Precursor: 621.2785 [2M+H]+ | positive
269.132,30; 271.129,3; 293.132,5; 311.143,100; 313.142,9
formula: C15H22N2O3S
smiles: CC(=O)N1CCCC(CNS(=O)(=O)c2ccc(C)cc2)C1
instrument: Bruker timsTOF Pro 2
collision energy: 40 eV
ccs: 245.9
